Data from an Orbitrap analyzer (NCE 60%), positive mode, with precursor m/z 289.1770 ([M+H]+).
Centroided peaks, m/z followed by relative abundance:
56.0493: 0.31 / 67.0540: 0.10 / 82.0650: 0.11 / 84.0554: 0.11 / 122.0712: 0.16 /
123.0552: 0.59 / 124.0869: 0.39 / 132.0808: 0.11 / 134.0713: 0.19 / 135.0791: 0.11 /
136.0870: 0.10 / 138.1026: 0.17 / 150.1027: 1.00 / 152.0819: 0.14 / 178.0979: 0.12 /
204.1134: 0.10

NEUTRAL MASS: 288.1699
PRECURSOR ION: C14H21N6O+
FRAGMENTS: 150.1027 C8H12N3+; 134.0713 C7H8N3+; 124.0869 C6H10N3+; 123.0552 C6H7N2O+; 56.0493 C3H6N+
FORMULA: C14H20N6O
RDBE: 8
GROUPS: methoxy, aniline nitrogen, piperidine, pyrimidine
SMILES: COc1nc(C)cc(N2CCC(c3nncn3C)CC2)n1
